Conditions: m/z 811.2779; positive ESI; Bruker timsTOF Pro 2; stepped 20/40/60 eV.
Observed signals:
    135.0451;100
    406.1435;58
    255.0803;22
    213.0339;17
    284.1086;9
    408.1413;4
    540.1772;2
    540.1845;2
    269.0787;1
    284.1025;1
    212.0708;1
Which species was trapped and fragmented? [2M+H]+. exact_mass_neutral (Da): 405.1358. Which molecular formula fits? C19H23N3O5S. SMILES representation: CC(C)NS(=O)(=O)c1cccc(CNC(=O)NCc2ccc3c(c2)OCO3)c1. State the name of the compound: 3-[(1,3-dioxaindan-5-yl)methyl]-1-({3-[(propan-2-yl)sulfamoyl]phenyl}methyl)urea.
